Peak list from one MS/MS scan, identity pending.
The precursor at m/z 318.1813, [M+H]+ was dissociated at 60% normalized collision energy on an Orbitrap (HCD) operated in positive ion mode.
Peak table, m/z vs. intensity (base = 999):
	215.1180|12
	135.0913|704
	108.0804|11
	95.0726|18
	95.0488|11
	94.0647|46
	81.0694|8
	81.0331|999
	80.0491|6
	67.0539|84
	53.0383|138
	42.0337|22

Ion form [M+H]+; neutral M computed as 318.1813 - 1.0073 = 317.1740.
Tolerance 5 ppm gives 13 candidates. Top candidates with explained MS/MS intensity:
C17H23N3O3 +0.3 ppm, 100%
C10H23N9OS -1.9 ppm, 99%
C12H24ClN7O +3.0 ppm, 100%
C11H24N7O2P +3.5 ppm, 100%
Candidate C17H23N3O3 preferred (+0.3 ppm, RDBE 8); candidates such as C12H24ClN7O achieve the same coverage only with more heteroatom kinds.
Here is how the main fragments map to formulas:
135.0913 C8H11N2+, loss of C9H13NO3
94.0647 C6H8N+, loss of C11H16N2O3
81.0331 C5H5O+, loss of C12H19N3O2
53.0383 C4H5+, loss of C13H19N3O3
Final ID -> C(=O)(COCC)N(Cc1ccco1)Cc1nn(C)c2c1CCC2 | C17H23N3O3
